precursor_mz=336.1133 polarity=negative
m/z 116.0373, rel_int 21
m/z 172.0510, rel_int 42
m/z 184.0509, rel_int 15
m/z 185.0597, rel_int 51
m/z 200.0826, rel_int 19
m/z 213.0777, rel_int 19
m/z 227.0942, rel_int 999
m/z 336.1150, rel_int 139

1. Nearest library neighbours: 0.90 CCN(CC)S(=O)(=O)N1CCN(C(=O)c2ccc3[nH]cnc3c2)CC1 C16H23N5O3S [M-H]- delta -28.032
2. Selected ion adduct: [M-H]-
3. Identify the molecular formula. C14H19N5O3S
4. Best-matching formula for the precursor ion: C14H18N5O3S-
5. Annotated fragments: 227.0942 C12H11N4O-
6. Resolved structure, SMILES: CN(C)S(=O)(=O)N1CCN(C(=O)c2ccc3[nH]cnc3c2)CC1
7. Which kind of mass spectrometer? Bruker timsTOF Pro 2
8. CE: 40 eV
9. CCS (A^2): 182.9
